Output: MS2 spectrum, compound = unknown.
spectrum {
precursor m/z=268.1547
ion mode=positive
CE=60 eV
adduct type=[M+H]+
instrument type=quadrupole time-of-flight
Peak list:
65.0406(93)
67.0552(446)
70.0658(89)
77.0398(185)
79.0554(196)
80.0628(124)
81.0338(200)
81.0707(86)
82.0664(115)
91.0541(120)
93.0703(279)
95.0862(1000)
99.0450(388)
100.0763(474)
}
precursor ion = C14H22NO4+
formula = C14H21NO4
rdbe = 5
groups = carboxylic acid, amide
smiles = O=C(CC1=CCCCC1)NC1(C(=O)O)CCOCC1
name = 4-[2-(cyclohex-1-en-1-yl)acetamido]oxane-4-carboxylic acid
